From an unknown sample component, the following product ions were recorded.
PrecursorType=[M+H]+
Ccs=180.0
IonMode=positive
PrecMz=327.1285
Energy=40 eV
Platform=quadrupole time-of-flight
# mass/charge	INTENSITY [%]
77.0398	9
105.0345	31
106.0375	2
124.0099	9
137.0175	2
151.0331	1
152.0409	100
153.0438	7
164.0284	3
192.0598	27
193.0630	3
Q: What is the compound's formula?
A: C17H18N4OS
Q: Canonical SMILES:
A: N(C)(Cc1nc(-c2cnn(CC)c2)cs1)C(=O)c1ccccc1
Q: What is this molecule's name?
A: N-{[4-(1-ethyl-1H-pyrazol-4-yl)-1,3-thiazol-2-yl]methyl}-N-methylbenzamide
